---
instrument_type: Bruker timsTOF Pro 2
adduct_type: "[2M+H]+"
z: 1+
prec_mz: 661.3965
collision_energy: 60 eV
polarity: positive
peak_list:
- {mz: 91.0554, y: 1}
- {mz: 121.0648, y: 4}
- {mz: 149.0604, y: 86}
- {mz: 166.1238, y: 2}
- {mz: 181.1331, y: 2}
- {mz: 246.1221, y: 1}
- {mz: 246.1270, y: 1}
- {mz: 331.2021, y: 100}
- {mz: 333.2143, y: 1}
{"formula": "C19H26N2O3", "precursor_ion": "C38H53N4O6+", "smiles": "C12(CCNCC1)CN(C(=O)c1cccc(OCC)c1)C1COCC12", "name": "rac-(3aR,6aS)-1-(3-ethoxybenzoyl)-hexahydrospiro[furo[3,4-b]pyrrole-3,4'-piperidine]"}
